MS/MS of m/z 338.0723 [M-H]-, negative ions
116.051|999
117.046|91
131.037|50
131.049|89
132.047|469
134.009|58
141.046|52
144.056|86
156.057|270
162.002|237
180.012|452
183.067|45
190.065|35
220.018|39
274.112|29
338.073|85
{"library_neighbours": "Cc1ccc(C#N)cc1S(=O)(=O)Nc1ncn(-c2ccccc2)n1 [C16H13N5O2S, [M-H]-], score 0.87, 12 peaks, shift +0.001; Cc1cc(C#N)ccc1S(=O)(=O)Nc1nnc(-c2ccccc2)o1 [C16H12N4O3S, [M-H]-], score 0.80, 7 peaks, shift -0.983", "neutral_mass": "339.0790", "candidate_formulas": "C16H13N5O2S (+1.7 ppm), C14H20Cl2FNO3 (-2.5 ppm), C10H15F2N5O4S (-5.0 ppm), C11H19ClF4NO2P (+5.2 ppm), C18H14ClN3O2 (+6.3 ppm); 93 CHNOPSFCl formulas within 10 ppm", "formula": "C16H13N5O2S", "smiles": "Cc1cc(C#N)ccc1S(=O)(=O)Nc1ncn(-c2ccccc2)n1", "name": "4-cyano-2-methyl-N-(1-phenyl-1H-1,2,4-triazol-3-yl)benzene-1-sulfonamide", "instrument": "Bruker timsTOF Pro 2", "collision_energy": "40 eV", "ccs": "177.9"}
